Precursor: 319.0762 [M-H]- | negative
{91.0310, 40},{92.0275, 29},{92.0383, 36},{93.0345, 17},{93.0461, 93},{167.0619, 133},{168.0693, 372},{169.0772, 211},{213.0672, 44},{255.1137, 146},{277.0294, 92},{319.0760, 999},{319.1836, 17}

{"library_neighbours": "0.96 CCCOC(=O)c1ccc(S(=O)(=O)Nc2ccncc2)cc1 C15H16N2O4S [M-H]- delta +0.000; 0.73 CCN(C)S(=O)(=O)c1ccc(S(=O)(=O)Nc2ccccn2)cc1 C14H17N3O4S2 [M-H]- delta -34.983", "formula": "C15H16N2O4S", "smiles": "CCCOC(=O)c1ccc(S(=O)(=O)Nc2cccnc2)cc1", "instrument": "Bruker timsTOF Pro 2", "collision_energy": "20/40/60 eV combined", "ccs": "178.7"}
